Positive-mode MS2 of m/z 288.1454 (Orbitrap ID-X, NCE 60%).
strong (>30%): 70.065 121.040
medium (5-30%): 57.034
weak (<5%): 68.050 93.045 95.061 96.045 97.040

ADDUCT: [M+H]+
FORMULA: C14H17N5O2
GROUPS: urea, pyridine, pyrrolidine
SMILES: CCc1nc(C2CCCN2C(=O)Nc2ccncc2)no1
